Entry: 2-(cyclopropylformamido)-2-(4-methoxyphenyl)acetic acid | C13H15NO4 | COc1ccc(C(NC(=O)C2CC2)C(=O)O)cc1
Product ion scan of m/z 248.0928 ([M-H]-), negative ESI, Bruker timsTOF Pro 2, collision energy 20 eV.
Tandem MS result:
intense (> 30 %): m/z 120.0445; 189.0790; 204.1011
CCS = 247.7
